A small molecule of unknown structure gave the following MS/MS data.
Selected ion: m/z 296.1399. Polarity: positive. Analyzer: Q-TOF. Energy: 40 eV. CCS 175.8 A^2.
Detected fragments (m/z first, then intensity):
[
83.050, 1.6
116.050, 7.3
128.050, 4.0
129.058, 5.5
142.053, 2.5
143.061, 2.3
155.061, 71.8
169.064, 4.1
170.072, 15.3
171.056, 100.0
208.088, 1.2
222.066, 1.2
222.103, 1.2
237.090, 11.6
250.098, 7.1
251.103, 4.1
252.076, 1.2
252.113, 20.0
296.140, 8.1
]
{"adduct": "[M+H]+", "neutral_mass": "295.1321", "formula": "C17H17N3O2", "groups": "benzene ring; pyridine", "smiles": "CCOCC1(c2nc(-c3cccc4ncccc34)no2)CC1"}
